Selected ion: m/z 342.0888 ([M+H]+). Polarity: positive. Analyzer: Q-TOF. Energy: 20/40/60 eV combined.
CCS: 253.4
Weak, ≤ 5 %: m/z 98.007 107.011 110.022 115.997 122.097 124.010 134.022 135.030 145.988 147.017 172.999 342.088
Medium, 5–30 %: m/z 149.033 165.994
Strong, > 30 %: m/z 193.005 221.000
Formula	C15H14F3N3OS
Smiles	c1(C)ccc(NC(=O)CSc2nccc(C(F)(F)F)n2)c(C)c1
